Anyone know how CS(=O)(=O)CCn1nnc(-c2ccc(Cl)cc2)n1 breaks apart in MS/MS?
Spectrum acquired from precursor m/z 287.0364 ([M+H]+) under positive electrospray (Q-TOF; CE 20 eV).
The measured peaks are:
- major, >30%: 78.985, 107.017, 259.030, 287.037
- moderate, 5-30%: 122.027, 180.045, 207.044
- minor, <5%: 138.012, 179.037
